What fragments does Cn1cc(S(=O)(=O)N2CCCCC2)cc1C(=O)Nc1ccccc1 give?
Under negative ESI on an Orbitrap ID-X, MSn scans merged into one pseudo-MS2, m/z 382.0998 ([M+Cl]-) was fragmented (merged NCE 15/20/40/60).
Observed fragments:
DOMINANT (over 30%): 41.9983 346.1227
INTERMEDIATE (5 to 30%): 138.0922 176.1079 177.1113 227.0856
